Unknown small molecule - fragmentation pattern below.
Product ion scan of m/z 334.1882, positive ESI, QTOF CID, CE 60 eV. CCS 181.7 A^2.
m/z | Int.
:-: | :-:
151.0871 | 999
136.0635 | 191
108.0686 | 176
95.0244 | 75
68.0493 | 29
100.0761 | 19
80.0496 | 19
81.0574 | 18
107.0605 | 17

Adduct [M+H]+ -> M = 334.1882 - 1.0073 = 333.1809 Da
Of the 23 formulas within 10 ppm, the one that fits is C16H23N5O3 (+2.5 ppm, RDBE 8).
Observed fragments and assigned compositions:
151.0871 C8H11N2O+, loss of C8H13N3O2
108.0686 C6H8N2+, loss of C10H16N3O3
95.0244 C4H3N2O+, loss of C12H21N3O2
Formula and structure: C16H23N5O3; O(C)C1CC(c2nc(C)no2)N(C(=O)c2cc(C(C)(C)C)n[nH]2)C1
